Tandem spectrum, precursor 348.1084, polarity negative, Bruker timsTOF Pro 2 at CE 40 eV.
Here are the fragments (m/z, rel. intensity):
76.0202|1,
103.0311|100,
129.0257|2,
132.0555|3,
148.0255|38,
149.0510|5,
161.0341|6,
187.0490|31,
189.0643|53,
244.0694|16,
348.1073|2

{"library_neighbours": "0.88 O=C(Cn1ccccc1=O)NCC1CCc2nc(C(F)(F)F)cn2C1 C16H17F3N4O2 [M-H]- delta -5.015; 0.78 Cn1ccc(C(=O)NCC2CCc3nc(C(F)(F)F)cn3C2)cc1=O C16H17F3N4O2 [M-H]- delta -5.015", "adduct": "[M-H]-", "neutral_mass": "349.1150", "candidate_formulas": "C16H14F3N5O (+1.8 ppm), C10H19N7O5S (-3.3 ppm), C18H15N5O3 (-5.2 ppm); 78 CHNOPSFCl formulas within 10 ppm", "formula": "C16H14F3N5O", "fragments": "189.0643 C8H8F3N2-, 187.0490 C8H6F3N2-, 161.0341 C6H4F3N2-", "smiles": "N#Cc1ccc(C(=O)NCC2CCc3nc(C(F)(F)F)cn3C2)nc1"}
